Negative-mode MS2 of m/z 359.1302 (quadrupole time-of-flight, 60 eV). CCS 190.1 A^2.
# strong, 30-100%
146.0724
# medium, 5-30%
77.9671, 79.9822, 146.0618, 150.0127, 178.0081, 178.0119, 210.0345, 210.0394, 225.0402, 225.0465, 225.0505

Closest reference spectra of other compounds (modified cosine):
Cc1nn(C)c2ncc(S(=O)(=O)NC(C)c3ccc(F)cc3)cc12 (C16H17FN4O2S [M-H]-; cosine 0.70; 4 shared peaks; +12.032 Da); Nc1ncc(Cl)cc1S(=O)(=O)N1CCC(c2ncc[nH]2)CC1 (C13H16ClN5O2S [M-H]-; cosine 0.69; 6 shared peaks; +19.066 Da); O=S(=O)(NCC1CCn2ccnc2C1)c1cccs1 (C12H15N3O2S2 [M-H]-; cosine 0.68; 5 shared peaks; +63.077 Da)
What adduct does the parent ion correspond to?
[M-H]-
Neutral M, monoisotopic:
360.1368
Identify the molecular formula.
C16H20N6O2S
Elucidated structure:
Cc1nn(C)c2ncc(S(=O)(=O)NCC3CCn4ccnc4C3)cc12
